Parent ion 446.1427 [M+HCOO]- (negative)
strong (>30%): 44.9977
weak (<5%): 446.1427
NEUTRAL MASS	401.1443
FORMULA	C17H27N3O4S2
SMILES	C1CN(CC(O)c2cccs2)CCN1C(=O)C1CCN(S(C)(=O)=O)CC1
INSTRUMENT	Orbitrap ID-X
COLLISION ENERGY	NCE 15
